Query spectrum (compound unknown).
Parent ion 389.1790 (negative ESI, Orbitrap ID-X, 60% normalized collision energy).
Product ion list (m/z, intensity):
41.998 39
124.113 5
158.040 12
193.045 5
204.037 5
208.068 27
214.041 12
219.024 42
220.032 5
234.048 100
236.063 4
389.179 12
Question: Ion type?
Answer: [M-H]-
Question: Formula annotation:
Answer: C20H24F2N4O2
Question: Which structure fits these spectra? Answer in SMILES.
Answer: Cn1nc(-c2ccc(F)cc2F)cc1NC(=O)N1CCCC2(CCOCC2)C1
